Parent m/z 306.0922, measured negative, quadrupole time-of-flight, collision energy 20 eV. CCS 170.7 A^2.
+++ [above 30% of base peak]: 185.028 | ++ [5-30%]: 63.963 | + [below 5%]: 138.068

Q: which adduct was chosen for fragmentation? [M-H]-. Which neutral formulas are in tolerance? C14H17N3O3S (+1.3 ppm), C8H17ClF3N5O2 (-9.2 ppm), C11H19Cl2N5O (+9.2 ppm); 46 CHNOPSFCl formulas within 10 ppm. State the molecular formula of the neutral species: C14H17N3O3S. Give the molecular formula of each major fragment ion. 185.028 C8H9O3S-, 63.963 O2S-. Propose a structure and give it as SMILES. COc1ccccc1CS(=O)(=O)Cc1nc(C2CC2)n[nH]1.
